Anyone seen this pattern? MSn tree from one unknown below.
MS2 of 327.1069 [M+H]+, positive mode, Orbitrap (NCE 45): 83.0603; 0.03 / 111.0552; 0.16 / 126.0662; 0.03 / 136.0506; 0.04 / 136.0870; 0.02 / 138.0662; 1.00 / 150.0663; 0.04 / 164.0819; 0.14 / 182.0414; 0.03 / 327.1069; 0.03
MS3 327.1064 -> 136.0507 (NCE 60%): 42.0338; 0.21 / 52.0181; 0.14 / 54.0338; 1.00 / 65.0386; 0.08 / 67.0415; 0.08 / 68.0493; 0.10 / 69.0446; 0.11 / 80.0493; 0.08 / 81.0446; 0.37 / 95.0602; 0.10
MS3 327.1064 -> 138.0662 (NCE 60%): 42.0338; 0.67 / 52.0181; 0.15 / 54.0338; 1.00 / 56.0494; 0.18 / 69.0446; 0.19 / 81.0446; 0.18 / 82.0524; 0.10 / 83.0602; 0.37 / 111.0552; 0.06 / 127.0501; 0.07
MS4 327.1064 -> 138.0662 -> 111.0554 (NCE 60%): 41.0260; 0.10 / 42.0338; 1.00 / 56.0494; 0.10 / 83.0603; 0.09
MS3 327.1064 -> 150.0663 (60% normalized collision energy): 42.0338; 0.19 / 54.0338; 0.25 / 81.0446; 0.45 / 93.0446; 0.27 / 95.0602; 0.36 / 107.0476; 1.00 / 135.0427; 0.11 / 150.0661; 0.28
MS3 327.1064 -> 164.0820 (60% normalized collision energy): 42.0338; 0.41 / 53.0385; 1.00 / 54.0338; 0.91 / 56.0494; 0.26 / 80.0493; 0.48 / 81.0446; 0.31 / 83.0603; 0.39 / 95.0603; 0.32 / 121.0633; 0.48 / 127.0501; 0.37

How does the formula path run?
C14H14F3N4O2+ -(C8H8F3NO)-> C6H6N3O+
C14H14F3N4O2+ -(C8H6F3NO)-> C6H8N3O+ -(CHN)-> C5H7N2O+
C14H14F3N4O2+ -(C7H6F3NO)-> C7H8N3O+
C14H14F3N4O2+ -(C6H4F3NO)-> C8H10N3O+
FORMULA: C14H13F3N4O2
SMILES: Cn1ccnc(N2CC(Oc3ccnc(C(F)(F)F)c3)C2)c1=O
